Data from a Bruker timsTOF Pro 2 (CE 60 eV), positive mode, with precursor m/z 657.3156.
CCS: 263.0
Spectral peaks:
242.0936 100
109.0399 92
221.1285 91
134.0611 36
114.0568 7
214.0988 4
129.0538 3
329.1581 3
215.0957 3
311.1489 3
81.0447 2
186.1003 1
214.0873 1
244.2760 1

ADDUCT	[2M+H]+
NEUTRAL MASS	328.1535
FORMULA	C17H20N4O3
FRAGMENTS	242.0936 C13H12N3O2+; 221.1285 C12H17N2O2+; 214.0988 C12H12N3O+; 134.0611 C8H8NO+; 114.0568 C5H8NO2+; 109.0399 C5H5N2O+
SMILES	Cc1nc(C(=O)Nc2ccc(C)c(C(=O)N3CCOCC3)c2)c[nH]1
